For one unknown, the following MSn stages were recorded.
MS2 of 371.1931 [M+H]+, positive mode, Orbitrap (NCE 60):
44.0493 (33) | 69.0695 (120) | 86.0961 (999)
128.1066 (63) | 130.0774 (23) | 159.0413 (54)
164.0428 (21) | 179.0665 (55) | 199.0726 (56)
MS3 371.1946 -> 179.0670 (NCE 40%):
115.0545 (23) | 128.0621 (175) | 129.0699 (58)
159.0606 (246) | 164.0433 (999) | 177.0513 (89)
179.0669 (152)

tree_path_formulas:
C19H26F3N2O2+ -(C8H17FN2O2)-> C11H9F2+
formula	C19H25F3N2O2
smiles	CCC(C)C(NC(C)=O)C(=O)NC1CC(c2ccc(C(F)(F)F)cc2)C1
